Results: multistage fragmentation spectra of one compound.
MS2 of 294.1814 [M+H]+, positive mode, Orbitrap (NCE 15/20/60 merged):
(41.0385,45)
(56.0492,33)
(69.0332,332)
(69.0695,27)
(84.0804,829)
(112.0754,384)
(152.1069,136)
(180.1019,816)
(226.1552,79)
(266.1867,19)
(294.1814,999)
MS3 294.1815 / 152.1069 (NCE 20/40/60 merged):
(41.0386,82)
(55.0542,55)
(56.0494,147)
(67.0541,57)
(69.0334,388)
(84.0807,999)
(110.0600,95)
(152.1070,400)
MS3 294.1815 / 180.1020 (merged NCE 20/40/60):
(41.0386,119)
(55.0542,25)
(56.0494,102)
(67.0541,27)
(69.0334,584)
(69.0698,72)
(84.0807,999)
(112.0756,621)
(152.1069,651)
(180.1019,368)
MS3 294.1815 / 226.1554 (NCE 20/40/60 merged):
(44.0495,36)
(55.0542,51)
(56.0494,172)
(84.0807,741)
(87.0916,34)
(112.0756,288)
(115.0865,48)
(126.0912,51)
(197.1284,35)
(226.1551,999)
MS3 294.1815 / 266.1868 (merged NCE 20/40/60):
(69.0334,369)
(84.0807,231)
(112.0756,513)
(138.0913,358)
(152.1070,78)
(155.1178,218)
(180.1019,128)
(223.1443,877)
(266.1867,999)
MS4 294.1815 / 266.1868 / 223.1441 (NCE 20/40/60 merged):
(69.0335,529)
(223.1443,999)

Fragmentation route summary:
C15H24N3O3+, minus C6H10N2O2 gives C9H14NO+
C15H24N3O3+, minus C5H10N2O gives C10H14NO2+
C15H24N3O3+, minus C4H4O gives C11H20N3O2+
C15H24N3O3+, minus CO gives C14H24N3O2+, minus C2H5N gives C12H19N2O2+
FORMULA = C15H23N3O3
SMILES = C1CC(C(=O)N2CCNC(=O)C2C)CN(C(=O)C2CC2)C1
